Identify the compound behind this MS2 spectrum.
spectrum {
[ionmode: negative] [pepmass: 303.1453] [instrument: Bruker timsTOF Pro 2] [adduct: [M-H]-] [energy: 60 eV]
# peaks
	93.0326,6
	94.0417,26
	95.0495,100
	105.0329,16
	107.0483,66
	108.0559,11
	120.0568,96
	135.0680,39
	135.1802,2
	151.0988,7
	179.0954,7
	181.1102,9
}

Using [M-H]-, the arithmetic 303.1453 + 1.0073 gives 304.1526 Da for M.
Taking C15H20N4O3 from the 22 candidates at 10 ppm (-3.2 ppm error, RDBE 8).
Fragment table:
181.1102 C8H13N4O-, loss of C7H6O2
151.0988 C7H11N4-, loss of C8H8O3
135.0680 C6H7N4-, loss of C9H12O3
120.0568 C6H6N3-, loss of C9H13NO3
108.0559 C5H6N3-, loss of C10H13NO3
107.0483 C7H7O-, loss of C8H12N4O2
105.0329 C7H5O-, loss of C8H14N4O2
95.0495 C6H7O-, loss of C9H12N4O2
94.0417 C4H4N3-, loss of C11H15NO3
Suggested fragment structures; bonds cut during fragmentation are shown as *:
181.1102 *N(C)CC1OCCC1c1ncn[nH]1
108.0559 *CCC(*)c1ncn[nH]1
95.0495 *c1oc(C)cc1C
94.0417 *CC(*)c1ncn[nH]1
Confirmed: Cc1cc(C)c(C(=O)N(C)CC2OCCC2c2ncn[nH]2)o1 (C15H20N4O3).
